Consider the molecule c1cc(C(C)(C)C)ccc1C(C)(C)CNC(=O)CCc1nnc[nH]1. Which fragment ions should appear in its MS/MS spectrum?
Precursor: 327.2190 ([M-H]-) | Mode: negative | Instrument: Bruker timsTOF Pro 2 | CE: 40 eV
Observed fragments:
over 30%: m/z 327.221 / 122.036 / 94.042
5 to 30%: m/z 152.070 / 151.062
up to 5%: m/z 96.057 / 95.025
Ion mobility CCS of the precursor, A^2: 186.1
